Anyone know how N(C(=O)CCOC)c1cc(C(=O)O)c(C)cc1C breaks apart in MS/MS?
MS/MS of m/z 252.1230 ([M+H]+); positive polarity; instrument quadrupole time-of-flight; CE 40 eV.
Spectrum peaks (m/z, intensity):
HIGH (over 30%): 164.071 [C9H10NO2+]; 120.082 [C8H10N+]
MID (5 to 30%): 166.087 [C9H12NO2+]; 149.062 [C9H9O2+]; 136.077 [C8H10NO+]; 135.069 [C8H9NO+]; 131.073 [C9H9N+]; 131.051 [C9H7O+]; 121.065 [C8H9O+]; 107.074 [C7H9N+]; 103.055 [C8H7+]; 93.071 [C7H9+]; 91.056 [C7H7+]; 77.040 [C6H5+]
